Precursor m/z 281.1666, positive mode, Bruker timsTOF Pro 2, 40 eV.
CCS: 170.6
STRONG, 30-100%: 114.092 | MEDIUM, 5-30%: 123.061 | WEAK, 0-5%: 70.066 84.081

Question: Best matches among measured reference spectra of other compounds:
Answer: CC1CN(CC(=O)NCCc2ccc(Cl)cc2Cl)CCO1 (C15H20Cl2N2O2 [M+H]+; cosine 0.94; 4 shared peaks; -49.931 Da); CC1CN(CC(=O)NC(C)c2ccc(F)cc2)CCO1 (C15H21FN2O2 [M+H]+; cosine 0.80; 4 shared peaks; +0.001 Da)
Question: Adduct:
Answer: [M+H]+
Question: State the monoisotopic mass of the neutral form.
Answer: 280.1587
Question: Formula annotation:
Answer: C15H21FN2O2
Question: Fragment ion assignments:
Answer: 123.061 C8H8F+; 114.092 C6H12NO+
Question: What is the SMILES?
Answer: Cc1cc(CNC(=O)C(C)N2CCOCC2)ccc1F
